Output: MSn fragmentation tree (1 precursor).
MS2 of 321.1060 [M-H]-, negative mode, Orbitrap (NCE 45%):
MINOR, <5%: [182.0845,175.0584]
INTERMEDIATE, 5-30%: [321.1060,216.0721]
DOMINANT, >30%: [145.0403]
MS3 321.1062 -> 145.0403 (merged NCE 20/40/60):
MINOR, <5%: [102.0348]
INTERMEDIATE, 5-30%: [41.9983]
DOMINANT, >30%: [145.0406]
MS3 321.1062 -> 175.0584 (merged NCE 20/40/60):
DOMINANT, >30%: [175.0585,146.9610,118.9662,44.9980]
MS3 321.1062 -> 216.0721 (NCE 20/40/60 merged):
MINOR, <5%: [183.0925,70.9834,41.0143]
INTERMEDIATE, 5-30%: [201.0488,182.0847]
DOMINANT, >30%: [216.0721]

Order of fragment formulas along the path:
C19H17N2OS- -(C7H5O)-> C12H12N2S-
- So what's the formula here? C19H18N2OS
- Annotated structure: Cc1cc(C)cc(C)c1-c1csc(NC(=O)c2ccccc2)n1
- Name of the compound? INH6
